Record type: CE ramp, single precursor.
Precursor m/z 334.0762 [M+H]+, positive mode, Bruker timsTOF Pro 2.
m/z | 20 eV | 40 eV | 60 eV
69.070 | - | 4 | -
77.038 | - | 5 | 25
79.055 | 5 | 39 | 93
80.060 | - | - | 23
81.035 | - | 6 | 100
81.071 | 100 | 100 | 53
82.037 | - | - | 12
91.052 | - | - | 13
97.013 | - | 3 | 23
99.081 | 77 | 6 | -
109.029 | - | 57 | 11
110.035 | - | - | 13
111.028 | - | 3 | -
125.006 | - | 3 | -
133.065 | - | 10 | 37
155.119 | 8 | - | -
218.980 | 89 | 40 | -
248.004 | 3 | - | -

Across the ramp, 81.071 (C6H9+) is the base peak at the low end and 81.035 (C5H5O+) at the high end.
Question: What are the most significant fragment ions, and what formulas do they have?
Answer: 218.980 C7H7O4S2+, 99.081 C6H11O+, 81.071 C6H9+, 81.035 C5H5O+, 79.055 C6H7+, 77.038 C6H5+
Question: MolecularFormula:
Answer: C13H19NO5S2
Question: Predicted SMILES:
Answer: C1COCCC(NS(=O)(=O)c2ccccc2S(C)(=O)=O)C1
